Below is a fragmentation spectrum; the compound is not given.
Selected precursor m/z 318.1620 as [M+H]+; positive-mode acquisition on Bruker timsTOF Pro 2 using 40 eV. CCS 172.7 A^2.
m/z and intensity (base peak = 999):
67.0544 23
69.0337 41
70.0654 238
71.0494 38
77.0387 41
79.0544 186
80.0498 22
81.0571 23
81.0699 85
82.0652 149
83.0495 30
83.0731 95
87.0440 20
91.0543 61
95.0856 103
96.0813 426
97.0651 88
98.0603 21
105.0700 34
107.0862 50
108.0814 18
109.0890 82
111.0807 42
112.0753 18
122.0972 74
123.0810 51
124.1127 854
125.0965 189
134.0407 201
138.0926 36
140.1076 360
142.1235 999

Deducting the [M+H]+ adduct from the precursor gives 318.1620 - 1.0073 = 317.1547 Da.
Elemental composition C17H20FN3O2 (+2.4 ppm, RDBE 9), picked from 31 formulas within 10 ppm.
Peak-by-peak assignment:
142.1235 C8H16NO+, loss of C9H5FN2O
140.1076 C8H14NO+, loss of C9H7FN2O
124.1127 C8H14N+, loss of C9H7FN2O2
96.0813 C6H10N+, loss of C11H11FN2O2
70.0654 C4H8N+, loss of C13H13FN2O2; pyrrolinium (proline/pyrrolidine immonium)
Fragment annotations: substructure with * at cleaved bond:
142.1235 *N1CCCC1C1CCCO1
140.1076 *N1CCCC1C1CCCO1
70.0654 *C1CCCN1*
Solution: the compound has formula C17H20FN3O2 and SMILES c1cc(C#N)cc(CNC(=O)N2CCCC2C2CCCO2)c1F.
